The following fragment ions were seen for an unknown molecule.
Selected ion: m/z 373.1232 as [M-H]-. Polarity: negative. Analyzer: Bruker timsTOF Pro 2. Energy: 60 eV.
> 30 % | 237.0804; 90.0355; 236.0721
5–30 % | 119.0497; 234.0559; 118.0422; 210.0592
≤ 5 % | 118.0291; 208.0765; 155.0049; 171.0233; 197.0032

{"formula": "C19H22N2O4S", "groups": "amide, sulfonamide, benzene ring", "smiles": "CC(C)(C)NS(=O)(=O)c1cccc(NC(=O)c2ccc3c(c2)CCO3)c1", "name": "N-[3-(tert-butylsulfamoyl)phenyl]-2,3-dihydro-1-benzofuran-5-carboxamide"}
